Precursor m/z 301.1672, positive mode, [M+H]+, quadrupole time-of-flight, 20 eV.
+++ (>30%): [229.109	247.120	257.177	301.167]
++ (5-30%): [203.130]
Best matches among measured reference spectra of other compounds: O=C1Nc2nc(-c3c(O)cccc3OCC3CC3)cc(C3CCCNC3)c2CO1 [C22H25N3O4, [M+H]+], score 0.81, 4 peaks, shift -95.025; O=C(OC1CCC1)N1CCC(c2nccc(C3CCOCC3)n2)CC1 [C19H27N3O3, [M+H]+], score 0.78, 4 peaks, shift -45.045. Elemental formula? C16H20N4O2. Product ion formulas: 257.177 C15H21N4+, 247.120 C12H15N4O2+, 229.109 C12H13N4O+, 203.130 C11H15N4+. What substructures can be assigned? carbamate; pyridine; piperidine. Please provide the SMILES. O=C(OC1CCC1)N1CCC(c2nnc3ccccn23)CC1. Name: cyclobutyl 4-{[1,2,4]triazolo[4,3-a]pyridin-3-yl}piperidine-1-carboxylate.
